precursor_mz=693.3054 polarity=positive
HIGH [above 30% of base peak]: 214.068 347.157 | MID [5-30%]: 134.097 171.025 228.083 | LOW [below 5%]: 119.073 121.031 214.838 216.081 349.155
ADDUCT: [2M+H]+
FORMULA: C19H20F2N2O2
SMILES: CN1CCN(C(=O)c2ccc(OC(F)F)cc2)C(c2ccccc2)C1
INSTRUMENT: Bruker timsTOF Pro 2
COLLISION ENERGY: stepped 20/40/60 eV
CCS: 252.6
